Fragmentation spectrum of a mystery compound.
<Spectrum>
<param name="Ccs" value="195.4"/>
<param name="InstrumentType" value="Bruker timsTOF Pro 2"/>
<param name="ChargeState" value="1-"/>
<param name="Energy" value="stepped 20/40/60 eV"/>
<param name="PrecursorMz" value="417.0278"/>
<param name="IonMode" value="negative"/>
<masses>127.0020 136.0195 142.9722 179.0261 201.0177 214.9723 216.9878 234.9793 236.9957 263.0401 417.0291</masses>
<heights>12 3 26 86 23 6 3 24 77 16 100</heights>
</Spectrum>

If [M-H]- is correct, the neutral compound is 417.0278 + 1.0073 = 418.0351 Da.
Mass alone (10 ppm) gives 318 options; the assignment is C20H13ClF2N2O2S, error -0.9 ppm, RDBE 14.
Fragment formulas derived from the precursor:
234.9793 C12H5ClFS-, loss of C8H7FN2O2
214.9723 C12H4ClS-, loss of C8H8F2N2O2
201.0177 C12H6FS-, loss of C8H6ClFN2O2
179.0261 C8H4FN2O2-, loss of C12H8ClFS
127.0020 C6H4FS-, loss of C14H8ClFN2O2
Fragment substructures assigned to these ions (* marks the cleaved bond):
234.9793 *c1c(F)cccc1Sc1ccc(Cl)cc1
214.9723 *c1cccc(Sc2ccc(Cl)cc2)c1*
201.0177 *c1ccc(Sc2cccc(F)c2*)cc1
179.0261 *C(=O)Nc1ccc(F)c(C(N)=O)c1
The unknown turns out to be 5-{2-[(4-chlorophenyl)sulfanyl]-6-fluorobenzamido}-2-fluorobenzamide; its formula is C20H13ClF2N2O2S and its SMILES is NC(=O)c1cc(NC(=O)c2c(F)cccc2Sc2ccc(Cl)cc2)ccc1F.
